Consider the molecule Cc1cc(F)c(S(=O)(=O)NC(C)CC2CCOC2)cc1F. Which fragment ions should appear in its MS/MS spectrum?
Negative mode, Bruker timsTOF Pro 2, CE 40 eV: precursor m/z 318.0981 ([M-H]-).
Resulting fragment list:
127.0372;100
107.0309;46
171.9995;17
142.0474;16
206.0089;9
318.1033;8
108.0384;7
173.0082;7
190.9966;6
143.0326;5
124.0329;4
148.0586;4
CCS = 169.4
